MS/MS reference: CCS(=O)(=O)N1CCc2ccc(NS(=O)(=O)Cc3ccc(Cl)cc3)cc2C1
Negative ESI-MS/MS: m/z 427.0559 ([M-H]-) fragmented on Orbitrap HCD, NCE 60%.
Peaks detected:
63.962(279), 64.970(33), 93.001(1000), 116.050(120), 118.065(35), 144.068(30), 145.076(68), 209.038(46), 237.069(73), 238.077(558)
